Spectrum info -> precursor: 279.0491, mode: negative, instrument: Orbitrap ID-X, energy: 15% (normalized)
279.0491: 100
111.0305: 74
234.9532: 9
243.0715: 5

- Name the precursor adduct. [M+Cl]-
- Possible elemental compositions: C7H15F2N2O3P (+3.5 ppm), C8H12N4O5 (-4.4 ppm), C13H18Cl2 (+4.7 ppm); 10 CHNOPSFCl formulas within 5 ppm
- MolecularFormula: C8H12N4O5
- Any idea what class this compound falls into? Nucleosides, nucleotides, and analogues > Triazole ribonucleosides and ribonucleotides
- What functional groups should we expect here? amide; alcohol
- Name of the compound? ribavirin
- Putative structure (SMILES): n1(C2OC(CO)C(O)C2O)cnc(C(N)=O)n1
- Most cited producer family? Trichocomaceae
